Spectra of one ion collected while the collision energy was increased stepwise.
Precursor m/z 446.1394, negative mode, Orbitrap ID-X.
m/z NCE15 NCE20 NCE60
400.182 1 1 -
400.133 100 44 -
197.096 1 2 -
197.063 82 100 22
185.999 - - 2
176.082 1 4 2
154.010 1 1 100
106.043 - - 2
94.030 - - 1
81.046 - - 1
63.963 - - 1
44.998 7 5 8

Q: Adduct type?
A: [M+HCOO]-
Q: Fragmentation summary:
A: 400.133 C20H22N3O4S-
Q: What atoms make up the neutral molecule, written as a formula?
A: C20H23N3O4S
Q: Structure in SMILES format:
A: CC(C)S(=O)(=O)c1ccc(CC(=O)NCc2ccc(-c3ccnn3C)o2)cc1
